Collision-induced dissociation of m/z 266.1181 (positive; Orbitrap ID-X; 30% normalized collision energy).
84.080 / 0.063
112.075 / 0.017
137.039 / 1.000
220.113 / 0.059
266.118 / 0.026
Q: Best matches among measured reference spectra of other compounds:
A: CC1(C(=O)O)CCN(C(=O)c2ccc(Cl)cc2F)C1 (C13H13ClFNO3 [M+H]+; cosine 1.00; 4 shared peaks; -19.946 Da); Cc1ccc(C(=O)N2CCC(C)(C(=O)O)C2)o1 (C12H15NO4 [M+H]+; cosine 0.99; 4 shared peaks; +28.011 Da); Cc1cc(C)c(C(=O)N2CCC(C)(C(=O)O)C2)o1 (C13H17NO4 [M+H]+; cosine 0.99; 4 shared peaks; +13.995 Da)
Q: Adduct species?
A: [M+H]+
Q: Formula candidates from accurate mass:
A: C10H15N7S (-0.5 ppm), C11H21Cl2N3 (-1.6 ppm), C14H16FNO3 (-2.3 ppm), C9H19N3O4S (+4.5 ppm), C7H16FN7OS (-4.8 ppm); 11 CHNOPSFCl formulas within 5 ppm
Q: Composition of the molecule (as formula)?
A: C14H16FNO3
Q: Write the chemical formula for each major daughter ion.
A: 220.113 C13H15FNO+; 137.039 C8H6FO+; 84.080 C5H10N+
Q: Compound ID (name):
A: 1-(3-fluoro-4-methylbenzoyl)-3-methylpyrrolidine-3-carboxylic acid
Q: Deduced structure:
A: Cc1ccc(C(=O)N2CCC(C)(C(=O)O)C2)cc1F
